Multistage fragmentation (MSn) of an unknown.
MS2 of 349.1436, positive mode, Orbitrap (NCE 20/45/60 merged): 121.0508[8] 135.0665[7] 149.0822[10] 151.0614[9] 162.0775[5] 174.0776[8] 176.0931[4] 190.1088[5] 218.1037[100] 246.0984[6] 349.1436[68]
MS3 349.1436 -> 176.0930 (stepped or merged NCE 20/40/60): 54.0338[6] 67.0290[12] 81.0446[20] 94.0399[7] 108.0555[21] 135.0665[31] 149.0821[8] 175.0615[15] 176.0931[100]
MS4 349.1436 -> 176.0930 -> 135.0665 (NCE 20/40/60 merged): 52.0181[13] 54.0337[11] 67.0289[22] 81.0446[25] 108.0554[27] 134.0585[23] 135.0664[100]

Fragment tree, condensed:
C15H21N6O2S+ -(C7H11NO2S)-> C8H10N5+ -(C2H3N)-> C6H7N4+
Q: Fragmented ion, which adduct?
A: [M+H]+
Q: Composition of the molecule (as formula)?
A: C15H20N6O2S
Q: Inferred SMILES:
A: Cc1nnc2c(N3CCOC(C(=O)N4CCSCC4)C3)nccn12
